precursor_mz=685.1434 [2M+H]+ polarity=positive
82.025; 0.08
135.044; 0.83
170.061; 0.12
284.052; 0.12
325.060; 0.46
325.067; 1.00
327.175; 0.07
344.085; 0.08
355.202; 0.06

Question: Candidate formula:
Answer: C17H14N2O4S
Question: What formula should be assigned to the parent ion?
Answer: C34H29N4O8S2+
Question: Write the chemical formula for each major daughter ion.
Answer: 135.044 C8H7O2+
Question: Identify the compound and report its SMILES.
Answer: N(Cc1cccc(C(=O)O)c1)C(=O)c1ccc2c(c1)NC(=O)CS2
Question: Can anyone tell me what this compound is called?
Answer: 3-{[(3-oxo-3,4-dihydro-2H-1,4-benzothiazin-6-yl)formamido]methyl}benzoic acid
Question: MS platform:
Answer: Bruker timsTOF Pro 2
Question: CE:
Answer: 60 eV
Question: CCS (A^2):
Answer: 265.2
